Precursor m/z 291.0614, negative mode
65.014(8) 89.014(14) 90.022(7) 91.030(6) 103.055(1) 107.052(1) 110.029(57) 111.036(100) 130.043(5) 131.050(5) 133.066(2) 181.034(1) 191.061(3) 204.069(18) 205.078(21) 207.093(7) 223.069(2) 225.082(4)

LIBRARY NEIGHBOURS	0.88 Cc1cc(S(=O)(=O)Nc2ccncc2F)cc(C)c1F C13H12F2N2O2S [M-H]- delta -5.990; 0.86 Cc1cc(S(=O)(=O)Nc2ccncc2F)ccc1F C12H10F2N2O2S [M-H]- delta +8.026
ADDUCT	[M-H]-
FORMULA	C14H13FN2O2S
FRAGMENTS	111.036 C5H4FN2-; 91.030 C5H3N2-; 90.022 C5H2N2-; 89.014 C5HN2-
RDBE	9
SMILES	O=S(=O)(Nc1ccncc1F)c1ccc2c(c1)CCC2
INSTRUMENT	Bruker timsTOF Pro 2
COLLISION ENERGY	60 eV
CCS	166.0
